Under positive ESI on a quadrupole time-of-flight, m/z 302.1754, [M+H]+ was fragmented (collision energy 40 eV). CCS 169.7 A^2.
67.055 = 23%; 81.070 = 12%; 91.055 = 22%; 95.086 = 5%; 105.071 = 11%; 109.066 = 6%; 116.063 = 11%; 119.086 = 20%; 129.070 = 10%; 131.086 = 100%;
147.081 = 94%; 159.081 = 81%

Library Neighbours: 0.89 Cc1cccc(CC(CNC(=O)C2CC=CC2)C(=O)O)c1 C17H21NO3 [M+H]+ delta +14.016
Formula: C18H23NO3
Fragments: 159.081 C11H11O+, 147.081 C10H11O+, 131.086 C10H11+, 119.086 C9H11+, 116.063 C9H8+, 91.055 C7H7+, 81.070 C6H9+, 67.055 C5H7+
Name: 3-[2-(cyclopent-2-en-1-yl)acetamido]-2-[(3-methylphenyl)methyl]propanoic acid
Smiles: Cc1cccc(CC(CNC(=O)CC2C=CCC2)C(=O)O)c1
